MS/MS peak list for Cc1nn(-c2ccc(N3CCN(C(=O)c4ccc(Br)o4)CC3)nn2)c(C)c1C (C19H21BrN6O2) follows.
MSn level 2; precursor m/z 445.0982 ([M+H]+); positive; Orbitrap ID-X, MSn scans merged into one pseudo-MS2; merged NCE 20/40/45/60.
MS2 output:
66.010;16 (C4H2O+), 111.092;9 (C6H11N2+), 116.933;27 (C3H2Br+), 172.923;84 (C5H2BrO2+), 215.966;14 (C7H7BrNO2+), 230.140;20 (C12H16N5+), 299.162;10 (C15H19N6O+), 445.098;100 (C19H22BrN6O2+)
